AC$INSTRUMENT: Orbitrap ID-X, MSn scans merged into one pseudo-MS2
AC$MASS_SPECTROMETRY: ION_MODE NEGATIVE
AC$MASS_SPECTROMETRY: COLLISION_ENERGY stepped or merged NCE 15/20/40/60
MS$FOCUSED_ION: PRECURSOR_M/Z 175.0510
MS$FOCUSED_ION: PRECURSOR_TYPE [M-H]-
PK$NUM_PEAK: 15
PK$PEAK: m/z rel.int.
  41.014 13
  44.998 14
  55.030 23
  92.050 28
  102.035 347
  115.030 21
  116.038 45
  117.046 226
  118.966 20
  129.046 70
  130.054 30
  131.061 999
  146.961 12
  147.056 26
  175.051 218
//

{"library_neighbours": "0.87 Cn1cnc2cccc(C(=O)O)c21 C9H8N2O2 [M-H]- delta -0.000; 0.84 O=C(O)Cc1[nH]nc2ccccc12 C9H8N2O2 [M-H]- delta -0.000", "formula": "C9H8N2O2", "fragments": "131.061 C8H7N2-; 117.046 C7H5N2-; 102.035 C7H4N-", "smiles": "O=C(O)Cn1cnc2ccccc21"}
